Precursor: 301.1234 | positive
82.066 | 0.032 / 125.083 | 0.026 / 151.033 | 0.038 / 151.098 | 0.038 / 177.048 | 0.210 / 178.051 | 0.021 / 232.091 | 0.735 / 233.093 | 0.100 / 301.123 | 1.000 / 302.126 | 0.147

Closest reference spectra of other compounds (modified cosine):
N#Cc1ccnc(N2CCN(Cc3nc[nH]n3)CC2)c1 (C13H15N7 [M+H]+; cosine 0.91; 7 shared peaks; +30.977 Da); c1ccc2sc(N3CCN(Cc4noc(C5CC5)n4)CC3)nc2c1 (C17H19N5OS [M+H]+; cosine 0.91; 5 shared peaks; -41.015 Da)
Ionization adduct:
[M+H]+
Which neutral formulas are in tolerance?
C14H16N6S (+1.4 ppm), C11H22F2N2OS2 (+6.5 ppm), C10H18F2N2O6 (+9.4 ppm); 41 CHNOPSFCl formulas within 10 ppm
What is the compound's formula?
C14H16N6S
Note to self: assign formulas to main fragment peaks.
232.091 C12H14N3S+, 177.048 C9H9N2S+, 151.098 C7H11N4+
Notes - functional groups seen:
tertiary amine, benzene ring, piperazine, thiazole
SMILES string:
c1ccc2sc(N3CCN(Cc4nc[nH]n4)CC3)nc2c1
MS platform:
Bruker timsTOF Pro 2
Energy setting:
20 eV
CCS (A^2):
171.9
